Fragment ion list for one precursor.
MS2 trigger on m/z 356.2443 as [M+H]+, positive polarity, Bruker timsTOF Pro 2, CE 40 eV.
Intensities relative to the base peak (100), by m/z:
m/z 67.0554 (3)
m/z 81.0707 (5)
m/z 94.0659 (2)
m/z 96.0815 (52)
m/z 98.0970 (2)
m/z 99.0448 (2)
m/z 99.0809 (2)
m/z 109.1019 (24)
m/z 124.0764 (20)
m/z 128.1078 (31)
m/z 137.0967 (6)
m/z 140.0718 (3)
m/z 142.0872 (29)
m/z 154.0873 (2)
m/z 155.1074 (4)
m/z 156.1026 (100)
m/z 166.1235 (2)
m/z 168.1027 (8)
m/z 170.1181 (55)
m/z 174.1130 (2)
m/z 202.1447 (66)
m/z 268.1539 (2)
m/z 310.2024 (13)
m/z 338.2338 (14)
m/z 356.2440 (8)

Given [M+H]+, one obtains M = 356.2443 - 1.0073 = 355.2370 Da.
10 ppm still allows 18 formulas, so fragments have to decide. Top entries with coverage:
C20H29N5O -0.5 ppm, 36%
C19H33NO5 +3.2 ppm, 99%
C17H30FN5O2 -3.7 ppm, 78%
C18H34N3O2P -5.2 ppm, 78%
C20H34FNOS +7.1 ppm, 39%
Fragment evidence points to C19H33NO5; deviation +3.2 ppm, 4 rings plus double bonds.
The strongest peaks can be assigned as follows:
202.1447 C10H20NO3+, loss of C9H14O2
170.1181 C9H16NO2+, loss of C10H18O3
156.1026 C8H14NO2+, loss of C11H20O3
142.0872 C7H12NO2+, loss of C12H22O3
128.1078 C7H14NO+, loss of C12H20O4
109.1019 C8H13+, loss of C11H21NO5
96.0815 C6H10N+, loss of C13H24O5
ID: CCCC1CC(C(=O)N2CCC(COC)(C(=O)OCC)CC2)CCO1  FORMULA: C19H33NO5
